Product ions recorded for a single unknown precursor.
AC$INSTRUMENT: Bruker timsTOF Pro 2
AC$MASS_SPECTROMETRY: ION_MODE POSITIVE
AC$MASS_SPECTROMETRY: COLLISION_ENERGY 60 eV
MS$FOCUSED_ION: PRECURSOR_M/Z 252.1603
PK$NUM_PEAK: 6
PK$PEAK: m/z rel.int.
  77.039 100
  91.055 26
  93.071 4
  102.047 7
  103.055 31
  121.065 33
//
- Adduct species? [M+H]+
- Give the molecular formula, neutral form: C14H21NO3
- What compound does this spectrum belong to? 5-({[3-(2-hydroxyethyl)oxolan-3-yl]amino}methyl)-2-methylphenol
- Translate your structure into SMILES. Cc1ccc(CNC2(CCO)CCOC2)cc1O
